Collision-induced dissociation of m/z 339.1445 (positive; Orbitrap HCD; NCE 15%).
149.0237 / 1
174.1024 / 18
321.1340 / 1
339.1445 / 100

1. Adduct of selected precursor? [M+H]+
2. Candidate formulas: C10H19F5N4O3 (-1.5 ppm), C18H18N4O3 (-2.0 ppm), C10H20ClFN8O2 (-2.8 ppm), C12H23ClF4N2O2 (-3.5 ppm); 29 CHNOPSFCl formulas within 5 ppm
3. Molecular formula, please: C18H18N4O3
4. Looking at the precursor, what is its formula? C18H19N4O3+
5. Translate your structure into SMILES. CCn1c(CCNC(=O)c2ccc3c(c2)OCO3)nc2cccnc21
6. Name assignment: N-(2-{3-ETHYL-3H-IMIDAZO[4,5-B]PYRIDIN-2-YL}ETHYL)-2H-1,3-BENZODIOXOLE-5-CARBOXAMIDE
